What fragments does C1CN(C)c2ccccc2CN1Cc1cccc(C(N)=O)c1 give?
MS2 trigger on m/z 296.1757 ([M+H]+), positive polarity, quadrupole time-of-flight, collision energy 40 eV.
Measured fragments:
strong (>30%): 134.060 134.097 148.113
medium (5-30%): 91.054 118.065 119.073 120.081 131.073 132.081 133.089 146.097
Ion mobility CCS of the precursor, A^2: 170.7
